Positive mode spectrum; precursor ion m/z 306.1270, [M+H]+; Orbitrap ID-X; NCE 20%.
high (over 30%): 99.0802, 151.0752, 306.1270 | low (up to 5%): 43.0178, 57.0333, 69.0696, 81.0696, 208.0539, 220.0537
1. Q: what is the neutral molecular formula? C15H19N3O2S
2. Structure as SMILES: O=C(Cc1cccs1)Nc1cnn(CC2CCOCC2)c1
